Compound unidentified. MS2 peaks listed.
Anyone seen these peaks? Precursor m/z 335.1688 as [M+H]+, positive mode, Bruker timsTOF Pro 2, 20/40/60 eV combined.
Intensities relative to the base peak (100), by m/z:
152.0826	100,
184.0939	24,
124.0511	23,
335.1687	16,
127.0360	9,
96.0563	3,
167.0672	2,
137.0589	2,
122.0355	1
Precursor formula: C17H21F2N4O+. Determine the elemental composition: C17H20F2N4O. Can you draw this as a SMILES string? Cn1nc(CC)cc1NC(=O)N1CCC(c2c(F)cccc2F)C1.
